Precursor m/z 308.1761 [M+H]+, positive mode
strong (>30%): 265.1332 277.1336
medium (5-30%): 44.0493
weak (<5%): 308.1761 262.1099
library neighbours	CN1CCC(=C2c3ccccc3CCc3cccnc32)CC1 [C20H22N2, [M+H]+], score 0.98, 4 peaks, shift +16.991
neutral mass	307.1685
formula	C19H21N3O
fragments	277.1336 C18H17N2O+; 265.1332 C17H17N2O+; 44.0493 C2H6N+
name	Alcaftadine
smiles	CN1CCC(=C2c3ccccc3CCn3c(C=O)cnc32)CC1
instrument	Orbitrap ID-X
collision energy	30% (normalized)
